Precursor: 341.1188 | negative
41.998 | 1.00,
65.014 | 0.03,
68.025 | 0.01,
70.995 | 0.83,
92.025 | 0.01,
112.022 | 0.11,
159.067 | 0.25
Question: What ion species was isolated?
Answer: [M-H]-
Question: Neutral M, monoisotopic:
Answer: 342.1263
Question: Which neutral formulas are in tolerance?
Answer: C16H18N6OS (-0.6 ppm), C10H21Cl2FN8 (+3.1 ppm), C13H19FN6O2S (-3.9 ppm), C17H19N4O2P (+4.4 ppm); 38 CHNOPSFCl formulas within 5 ppm
Question: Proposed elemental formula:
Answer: C16H18N6OS
Question: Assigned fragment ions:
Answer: 112.022 C5H6NS-, 41.998 CNO-
Question: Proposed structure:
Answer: Cc1nc(C)c(C(=O)NCCNc2cc(-n3cccc3)ncn2)s1
Question: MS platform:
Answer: Orbitrap ID-X
Question: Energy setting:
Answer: NCE 60
